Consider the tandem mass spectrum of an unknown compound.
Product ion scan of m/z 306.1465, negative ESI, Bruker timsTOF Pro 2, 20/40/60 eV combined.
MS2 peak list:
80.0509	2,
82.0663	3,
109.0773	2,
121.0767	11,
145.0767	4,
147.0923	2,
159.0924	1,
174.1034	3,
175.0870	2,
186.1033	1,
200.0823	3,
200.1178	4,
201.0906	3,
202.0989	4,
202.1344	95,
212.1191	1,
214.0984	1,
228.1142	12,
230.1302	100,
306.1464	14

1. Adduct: [M-H]-
2. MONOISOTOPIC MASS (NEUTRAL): 307.1532
3. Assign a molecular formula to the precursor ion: C15H20N3O4-
4. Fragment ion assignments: 230.1302 C13H16N3O-, 228.1142 C13H14N3O-, 202.1344 C12H16N3-, 202.0989 C11H12N3O-, 200.1178 C12H14N3-, 121.0767 C7H9N2-, 82.0663 C5H8N-
5. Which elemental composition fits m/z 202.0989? C11H12N3O-
6. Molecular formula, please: C15H21N3O4
7. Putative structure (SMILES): C(OC)C1(C(=O)O)CCCN1C(=O)c1cc(C)nnc1CC
